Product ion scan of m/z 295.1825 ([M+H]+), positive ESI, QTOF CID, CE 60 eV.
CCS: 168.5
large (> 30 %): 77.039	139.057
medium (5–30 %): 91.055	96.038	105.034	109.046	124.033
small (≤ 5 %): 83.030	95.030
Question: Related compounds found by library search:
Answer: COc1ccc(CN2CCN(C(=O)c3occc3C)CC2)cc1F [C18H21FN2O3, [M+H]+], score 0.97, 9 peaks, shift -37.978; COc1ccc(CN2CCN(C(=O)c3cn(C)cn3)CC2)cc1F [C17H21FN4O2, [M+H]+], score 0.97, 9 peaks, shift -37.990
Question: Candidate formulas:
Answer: C16H23FN2O2 (+2.9 ppm), C19H22N2O (+6.8 ppm), C11H26N4O3S (+9.0 ppm); 14 CHNOPSFCl formulas within 10 ppm
Question: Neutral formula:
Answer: C16H23FN2O2
Question: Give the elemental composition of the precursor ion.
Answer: C16H24FN2O2+
Question: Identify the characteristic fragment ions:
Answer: 109.046 = fluorobenzyl
Question: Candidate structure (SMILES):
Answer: COc1ccc(CN2CCCC(CC(N)=O)CC2)cc1F
